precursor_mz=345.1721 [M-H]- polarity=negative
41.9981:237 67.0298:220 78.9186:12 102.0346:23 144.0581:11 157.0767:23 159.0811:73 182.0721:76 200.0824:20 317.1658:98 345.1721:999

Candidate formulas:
C21H22N4O (0.0 ppm), C11H28F2N6S2 (+2.6 ppm), C18H23FN4O2 (-3.3 ppm), C20H26O5 (+3.9 ppm), C10H25ClF2N8O (-4.1 ppm); 23 CHNOPSFCl formulas within 5 ppm
Based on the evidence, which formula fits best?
C21H22N4O
Fragment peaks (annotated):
182.0721 C11H8N3-; 67.0298 C3H3N2-; 41.9981 CNO-
Which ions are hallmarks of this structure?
41.9981 = cyanate
From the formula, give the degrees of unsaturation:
13
Substructures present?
amide, benzene ring, pyrazole
Elucidated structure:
c1ccn(Cc2cccc(C(=O)NN=Cc3ccc(C(C)C)cc3)c2)n1
Instrument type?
Orbitrap ID-X
Energy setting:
NCE 20/45/60 merged
